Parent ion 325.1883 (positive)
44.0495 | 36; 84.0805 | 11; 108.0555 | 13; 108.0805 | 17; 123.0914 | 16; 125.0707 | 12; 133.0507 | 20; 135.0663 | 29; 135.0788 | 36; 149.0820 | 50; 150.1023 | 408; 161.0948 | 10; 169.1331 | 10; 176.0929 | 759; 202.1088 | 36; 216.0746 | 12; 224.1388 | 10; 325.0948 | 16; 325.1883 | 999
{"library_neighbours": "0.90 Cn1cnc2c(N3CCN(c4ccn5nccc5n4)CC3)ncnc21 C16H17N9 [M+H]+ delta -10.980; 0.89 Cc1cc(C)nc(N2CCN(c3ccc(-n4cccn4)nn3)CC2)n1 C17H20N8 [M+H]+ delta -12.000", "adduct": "[M+H]+", "formula": "C16H20N8", "precursor_ion": "C16H21N8+", "groups": "piperazine; imidazole; pyrimidine", "smiles": "CCc1cnc(N2CCN(c3ncnc4c3ncn4C)CC2)nc1", "name": "6-[4-(5-ethylpyrimidin-2-yl)piperazin-1-yl]-9-methyl-9H-purine", "instrument": "Orbitrap ID-X", "collision_energy": "merged NCE 20/45/60"}
